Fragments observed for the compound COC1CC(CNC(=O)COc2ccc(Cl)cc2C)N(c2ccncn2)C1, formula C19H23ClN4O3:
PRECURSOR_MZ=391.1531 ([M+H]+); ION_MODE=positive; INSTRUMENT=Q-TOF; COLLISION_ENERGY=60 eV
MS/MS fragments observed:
[80.038,34] = C4H4N2+
[80.050,27] = C5H6N+
[82.066,34] = C5H8N+
[96.056,39] = C4H6N3+
[108.056,54] = C5H6N3+
[109.064,37] = C7H9O+
[120.056,67] = C6H6N3+
[121.064,21] = C8H9O+
[132.057,25]
[133.064,90] = C9H9O+
[138.067,45] = C6H8N3O+
[146.072,48] = C8H8N3+
[147.079,34]
[148.088,27]
[160.088,100] = C9H10N3+
[178.099,39]
CCS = 191.9
